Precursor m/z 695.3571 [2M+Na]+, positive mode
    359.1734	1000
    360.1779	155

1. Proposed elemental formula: C21H24N2O2
2. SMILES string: O=C(c1cccc(CO)c1)N1CCCC1CN1CCc2ccccc21
3. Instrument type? Bruker timsTOF Pro 2
4. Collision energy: 20/40/60 eV combined
5. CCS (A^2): 247.4
